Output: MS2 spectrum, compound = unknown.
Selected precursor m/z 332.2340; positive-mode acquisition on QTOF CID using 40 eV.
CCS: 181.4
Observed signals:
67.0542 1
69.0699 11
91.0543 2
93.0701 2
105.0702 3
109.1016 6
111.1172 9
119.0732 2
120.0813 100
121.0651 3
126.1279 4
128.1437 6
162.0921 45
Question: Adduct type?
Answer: [M+H]+
Question: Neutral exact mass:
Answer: 331.2260
Question: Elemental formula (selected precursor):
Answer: C19H30N3O2+
Question: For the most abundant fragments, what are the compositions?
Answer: 162.0921 C10H12NO+, 120.0813 C8H10N+, 69.0699 C5H9+
Question: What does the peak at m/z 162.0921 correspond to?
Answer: C10H12NO+
Question: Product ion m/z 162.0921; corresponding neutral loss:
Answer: C9H18N2O
Question: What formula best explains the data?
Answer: C19H29N3O2
Question: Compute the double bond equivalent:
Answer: 7
Question: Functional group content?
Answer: amide; urea; benzene ring
Question: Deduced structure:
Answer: C(=O)(NCc1cccc(CNC(C)=O)c1)NCC1CCC(C)CC1
